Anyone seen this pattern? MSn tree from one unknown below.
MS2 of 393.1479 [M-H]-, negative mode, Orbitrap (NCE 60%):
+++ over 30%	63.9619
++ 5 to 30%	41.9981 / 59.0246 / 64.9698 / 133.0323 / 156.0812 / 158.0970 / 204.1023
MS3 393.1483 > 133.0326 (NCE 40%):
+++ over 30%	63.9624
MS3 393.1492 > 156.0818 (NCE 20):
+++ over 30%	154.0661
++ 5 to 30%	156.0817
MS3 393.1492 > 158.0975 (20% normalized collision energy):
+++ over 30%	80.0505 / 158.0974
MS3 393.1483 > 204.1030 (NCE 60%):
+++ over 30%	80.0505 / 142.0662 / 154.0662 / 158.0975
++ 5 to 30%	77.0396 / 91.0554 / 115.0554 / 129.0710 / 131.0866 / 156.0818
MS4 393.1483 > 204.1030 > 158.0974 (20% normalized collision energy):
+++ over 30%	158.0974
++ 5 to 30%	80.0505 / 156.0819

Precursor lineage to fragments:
C19H25N2O5S- -(C14H16N2O3)-> C5H9O2S-
C19H25N2O5S- -(C8H15NO5S)-> C11H10N-
C19H25N2O5S- -(C8H13NO5S)-> C11H12N-
C19H25N2O5S- -(C7H11NO3S)-> C12H14NO2- -(CH2O2)-> C11H12N-
1. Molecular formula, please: C19H26N2O5S
2. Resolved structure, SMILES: O=C(O)c1ccccc1C1CCN(C(=O)NCC2CCCCS2(=O)=O)CC1
